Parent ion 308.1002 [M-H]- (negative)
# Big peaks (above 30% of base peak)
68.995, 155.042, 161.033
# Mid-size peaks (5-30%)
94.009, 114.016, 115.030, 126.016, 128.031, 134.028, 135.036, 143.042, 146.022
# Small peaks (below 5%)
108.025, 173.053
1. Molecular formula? C15H14F3N3O
2. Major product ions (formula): 161.033 C6H4F3N2-; 155.042 C7H5F2N2-; 68.995 CF3-
3. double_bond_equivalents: 9
4. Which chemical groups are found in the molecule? amide, benzene ring, pyridine, trifluoromethyl
5. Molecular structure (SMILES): O=C(CNc1ccc(C(F)(F)F)cn1)NCc1ccccc1
6. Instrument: Orbitrap ID-X
7. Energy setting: NCE 60
